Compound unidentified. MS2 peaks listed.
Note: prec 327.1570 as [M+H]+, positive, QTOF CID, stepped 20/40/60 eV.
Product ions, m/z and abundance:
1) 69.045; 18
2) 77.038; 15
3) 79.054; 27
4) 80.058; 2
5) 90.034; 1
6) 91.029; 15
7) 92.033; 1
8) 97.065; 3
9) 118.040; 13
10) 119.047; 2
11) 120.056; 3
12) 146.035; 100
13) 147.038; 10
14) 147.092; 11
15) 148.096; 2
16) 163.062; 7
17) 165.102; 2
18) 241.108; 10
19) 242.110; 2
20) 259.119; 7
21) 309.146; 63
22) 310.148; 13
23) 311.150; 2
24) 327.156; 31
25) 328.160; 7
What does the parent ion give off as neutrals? H2O (water) to 309.146
Based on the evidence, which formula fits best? C16H18N6O2
Write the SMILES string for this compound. O=C(NC1CC(Cn2cccn2)CC1O)c1ccc2ncnn2c1
